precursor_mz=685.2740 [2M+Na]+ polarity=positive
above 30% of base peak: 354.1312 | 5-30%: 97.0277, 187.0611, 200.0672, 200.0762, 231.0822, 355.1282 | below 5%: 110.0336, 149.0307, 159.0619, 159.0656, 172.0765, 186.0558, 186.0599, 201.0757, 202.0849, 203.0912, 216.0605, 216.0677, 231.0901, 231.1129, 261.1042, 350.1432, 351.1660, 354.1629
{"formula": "C18H21NO5", "precursor_ion": "C36H42N2NaO10+", "smiles": "C(OC)C1CN(C(=O)c2occc2COc2ccccc2)CCO1", "instrument": "Bruker timsTOF Pro 2", "collision_energy": "60 eV", "ccs": "255.8"}
